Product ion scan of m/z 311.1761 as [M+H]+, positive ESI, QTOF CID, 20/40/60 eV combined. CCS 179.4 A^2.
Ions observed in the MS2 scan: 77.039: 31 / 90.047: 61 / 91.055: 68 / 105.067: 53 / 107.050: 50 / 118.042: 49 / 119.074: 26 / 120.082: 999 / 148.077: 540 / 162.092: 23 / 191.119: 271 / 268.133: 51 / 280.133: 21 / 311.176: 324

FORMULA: C19H22N2O2
SMILES: CNC(=O)c1ccc(CN2CCOCC2c2ccccc2)cc1
